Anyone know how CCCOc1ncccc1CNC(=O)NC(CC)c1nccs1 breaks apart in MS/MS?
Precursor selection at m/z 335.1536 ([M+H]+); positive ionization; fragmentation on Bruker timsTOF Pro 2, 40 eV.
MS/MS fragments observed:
BIG PEAKS	108.0447, 126.0377
MID-SIZE PEAKS	86.0062, 98.0064
SMALL PEAKS	80.0495, 128.0331, 150.0921
Ion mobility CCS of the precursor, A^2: 178.0
